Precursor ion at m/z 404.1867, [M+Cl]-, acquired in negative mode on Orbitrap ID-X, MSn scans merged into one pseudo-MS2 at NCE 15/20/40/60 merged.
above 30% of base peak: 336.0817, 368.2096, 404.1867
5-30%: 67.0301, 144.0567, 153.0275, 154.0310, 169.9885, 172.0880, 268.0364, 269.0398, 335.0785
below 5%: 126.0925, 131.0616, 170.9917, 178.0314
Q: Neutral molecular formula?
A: C20H27N5O2
Q: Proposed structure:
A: CC(CC(=O)NCc1cccnc1-n1ccnc1)NC(=O)C1CCCCC1
